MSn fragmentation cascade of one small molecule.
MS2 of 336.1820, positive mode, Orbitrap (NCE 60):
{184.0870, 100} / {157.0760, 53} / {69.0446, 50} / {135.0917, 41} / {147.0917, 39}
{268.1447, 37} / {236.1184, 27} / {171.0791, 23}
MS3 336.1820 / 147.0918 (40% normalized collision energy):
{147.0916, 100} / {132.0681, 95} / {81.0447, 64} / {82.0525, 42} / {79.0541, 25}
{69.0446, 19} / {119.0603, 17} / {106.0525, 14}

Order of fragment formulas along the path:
C19H22N5O+, minus C10H11N3O gives C9H11N2+
Adduct	[M+H]+
Formula	C19H21N5O
Smiles	OC(c1ncc[nH]1)C1CCN(c2cnc(-c3ccccc3)cn2)CC1
